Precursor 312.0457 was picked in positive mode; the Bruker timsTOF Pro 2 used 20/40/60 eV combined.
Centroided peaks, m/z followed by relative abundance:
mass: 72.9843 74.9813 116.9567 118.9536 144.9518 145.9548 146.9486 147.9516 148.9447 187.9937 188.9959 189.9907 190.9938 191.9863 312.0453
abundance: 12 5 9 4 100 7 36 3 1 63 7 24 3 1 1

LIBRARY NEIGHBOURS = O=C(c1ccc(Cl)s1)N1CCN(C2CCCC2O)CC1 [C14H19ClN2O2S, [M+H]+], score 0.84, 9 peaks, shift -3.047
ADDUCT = [M+H]+
CANDIDATE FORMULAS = C14H14ClNO3S (+0.4 ppm), C10H13ClF2N3O2P (-5.7 ppm), C11H13Cl2F2N3O (-6.3 ppm); 73 CHNOPSFCl formulas within 10 ppm
FORMULA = C14H14ClNO3S
SMILES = COc1ccc(OCCNC(=O)c2ccc(Cl)s2)cc1
NAME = 5-chloro-N-[2-(4-methoxyphenoxy)ethyl]thiophene-2-carboxamide
